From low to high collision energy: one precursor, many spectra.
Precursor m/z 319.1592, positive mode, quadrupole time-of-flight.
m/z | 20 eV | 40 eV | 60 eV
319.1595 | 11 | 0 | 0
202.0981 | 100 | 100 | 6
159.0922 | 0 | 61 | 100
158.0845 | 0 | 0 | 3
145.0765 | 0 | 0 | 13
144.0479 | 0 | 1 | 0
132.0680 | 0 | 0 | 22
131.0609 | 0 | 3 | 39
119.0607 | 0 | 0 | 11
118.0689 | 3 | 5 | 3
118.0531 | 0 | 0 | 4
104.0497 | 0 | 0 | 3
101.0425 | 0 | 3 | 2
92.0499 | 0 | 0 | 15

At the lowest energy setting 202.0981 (C11H12N3O+) is the base peak; at the highest, 159.0922 (C10H11N2+) is.
Question: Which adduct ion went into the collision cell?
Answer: [M+H]+
Question: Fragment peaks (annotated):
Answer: 202.0981 C11H12N3O+; 159.0922 C10H11N2+; 145.0765 C9H9N2+; 132.0680 C8H8N2+; 131.0609 C8H7N2+; 119.0607 C7H7N2+; 92.0499 C6H6N+
Question: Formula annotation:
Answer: C16H22N4OS
Question: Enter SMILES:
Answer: O=C(NCCCc1nc2ccccc2[nH]1)N1CCCSCC1
